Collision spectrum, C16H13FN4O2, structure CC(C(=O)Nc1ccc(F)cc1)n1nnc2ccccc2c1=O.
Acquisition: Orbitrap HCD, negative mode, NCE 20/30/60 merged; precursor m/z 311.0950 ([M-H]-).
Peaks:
Major: [131.0370, 132.0322, 133.0401, 146.0605 [C9H8NO-]]
Moderate: [90.0344 [C6H4N-], 118.0293 [C7H4NO-], 146.0353 [C7H4N3O-], 311.0951 [C16H12FN4O2-]]
Minor: [41.9980 [CNO-]]
